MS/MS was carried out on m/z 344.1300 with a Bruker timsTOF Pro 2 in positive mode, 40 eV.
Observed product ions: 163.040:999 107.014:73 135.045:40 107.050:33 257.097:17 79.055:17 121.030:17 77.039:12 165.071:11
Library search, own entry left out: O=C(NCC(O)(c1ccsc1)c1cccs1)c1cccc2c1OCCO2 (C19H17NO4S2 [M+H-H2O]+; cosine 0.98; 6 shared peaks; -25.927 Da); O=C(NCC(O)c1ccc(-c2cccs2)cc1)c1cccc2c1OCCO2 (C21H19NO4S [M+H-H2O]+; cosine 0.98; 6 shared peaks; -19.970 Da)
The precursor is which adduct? [M+H]+
Uncharged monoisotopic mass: 343.1220
Formula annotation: C19H18FNO4
Give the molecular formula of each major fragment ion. 107.050 C7H7O+
Putative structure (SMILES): O=C(c1cccc2c1OCCO2)N1CCOC(c2cccc(F)c2)C1
